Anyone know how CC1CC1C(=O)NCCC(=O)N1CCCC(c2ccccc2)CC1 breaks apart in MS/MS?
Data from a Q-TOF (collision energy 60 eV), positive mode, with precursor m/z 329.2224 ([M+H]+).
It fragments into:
above 30% of base peak: [83.0492 [C5H7O+] 91.0544 [C7H7+] 117.0702 [C9H9+] 131.0859 [C10H11+] 176.1440 [C12H18N+]]
5-30%: [98.0967 [C6H12N+] 105.0700 [C8H9+] 115.0546 [C9H7+] 129.0700 [C10H9+] 230.1541 [C15H20NO+]]
below 5%: [79.0545 [C6H7+] 81.0703 [C6H9+] 103.0546 [C8H7+] 145.1017 [C11H13+] 146.0969 [C10H12N+] 174.1282 [C12H16N+] 202.1225 [C13H16NO+]]
